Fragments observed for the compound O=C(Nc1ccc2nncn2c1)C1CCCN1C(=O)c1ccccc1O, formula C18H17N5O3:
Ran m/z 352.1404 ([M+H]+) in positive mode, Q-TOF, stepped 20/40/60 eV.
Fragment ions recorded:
#1 70.066:30
#2 81.046:23
#3 108.056:127
#4 135.068:662
#5 163.063:41
#6 232.120:999
#7 352.141:647
CCS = 189.0
